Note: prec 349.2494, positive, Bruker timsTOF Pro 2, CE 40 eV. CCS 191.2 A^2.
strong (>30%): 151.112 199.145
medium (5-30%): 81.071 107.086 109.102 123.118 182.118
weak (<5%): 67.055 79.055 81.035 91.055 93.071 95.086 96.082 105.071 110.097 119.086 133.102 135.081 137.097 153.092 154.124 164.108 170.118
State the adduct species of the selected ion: [M+H]+
Determine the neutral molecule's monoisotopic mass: 348.2413
Formulas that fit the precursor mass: C18H37O4P (-2.4 ppm), C20H32N2O3 (+2.4 ppm), C17H36N2O3S (-7.3 ppm), C20H35ClF2 (+7.4 ppm), C18H31F3N2O (+9.4 ppm); 17 CHNOPSFCl formulas within 10 ppm
Neutral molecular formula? C20H32N2O3
Fragmentation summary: 199.145 C10H19N2O2+; 151.112 C10H15O+; 81.071 C6H9+
Proposed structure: CC1(C)CCC(=CC(=O)N2CCC(C3OCCC3C(N)=O)CC2)CC1
